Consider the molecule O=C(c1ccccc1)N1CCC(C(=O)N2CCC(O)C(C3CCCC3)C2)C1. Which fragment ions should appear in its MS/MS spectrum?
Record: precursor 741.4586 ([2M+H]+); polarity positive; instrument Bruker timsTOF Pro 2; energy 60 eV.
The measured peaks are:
371.2326	100	C22H31N2O3+
105.0339	52	C7H5O+
353.2221	44	C22H29N2O2+
152.1429	19	C10H18N+
202.0869	14	C12H12NO2+
268.1897	10
265.1925	7	C15H25N2O2+
